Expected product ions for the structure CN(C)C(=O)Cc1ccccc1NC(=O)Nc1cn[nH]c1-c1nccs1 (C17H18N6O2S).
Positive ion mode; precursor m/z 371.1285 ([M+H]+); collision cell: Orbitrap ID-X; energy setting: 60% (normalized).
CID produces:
> 30 %: 193.0177, 46.0651, 137.0167, 106.0650, 132.0443. 5–30 %: 167.0385, 110.0057, 58.9949, 112.0214. ≤ 5 %: 111.0010, 140.0275, 113.0167, 123.0136, 122.0057, 72.0443, 99.0136.
